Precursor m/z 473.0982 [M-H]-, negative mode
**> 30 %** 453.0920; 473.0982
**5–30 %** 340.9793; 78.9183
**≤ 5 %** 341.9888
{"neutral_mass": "474.1067", "formula": "C22H24BrFN4O2", "fragments": "453.0920 C22H22BrN4O2-; 341.9888 C15H9BrN3O2-; 340.9793 C15H8BrN3O2-; 78.9183 Br-", "class": "Benzodiazines", "name": "Vandetanib", "smiles": "COc1cc2c(Nc3ccc(Br)cc3F)ncnc2cc1OCC1CCN(C)CC1", "instrument": "Orbitrap ID-X", "collision_energy": "NCE 20%"}
